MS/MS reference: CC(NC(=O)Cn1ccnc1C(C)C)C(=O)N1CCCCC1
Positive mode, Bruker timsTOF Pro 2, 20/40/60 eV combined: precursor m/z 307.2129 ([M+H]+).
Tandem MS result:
# 5-30%
151.0870	96.0686	222.1242	111.0921	109.0763	123.0921
# above 30% of base peak
194.1294	307.2136
Collision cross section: 179.2
